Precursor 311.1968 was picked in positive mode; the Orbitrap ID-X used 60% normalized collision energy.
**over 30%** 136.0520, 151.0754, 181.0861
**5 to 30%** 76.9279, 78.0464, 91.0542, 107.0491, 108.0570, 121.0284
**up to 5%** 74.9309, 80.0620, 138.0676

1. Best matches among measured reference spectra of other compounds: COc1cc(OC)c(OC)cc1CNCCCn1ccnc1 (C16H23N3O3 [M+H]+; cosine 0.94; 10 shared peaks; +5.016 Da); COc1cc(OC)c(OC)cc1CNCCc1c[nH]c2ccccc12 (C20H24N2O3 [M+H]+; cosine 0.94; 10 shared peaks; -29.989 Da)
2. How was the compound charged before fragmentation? [M+H]+
3. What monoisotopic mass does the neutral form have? 310.1893
4. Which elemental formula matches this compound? C16H26N2O4
5. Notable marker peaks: 107.0491 = hydroxybenzyl; 91.0542 = benzyl/tropylium
6. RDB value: 5
7. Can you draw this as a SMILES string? COc1cc(OC)c(OC)cc1CNCCN1CCOCC1
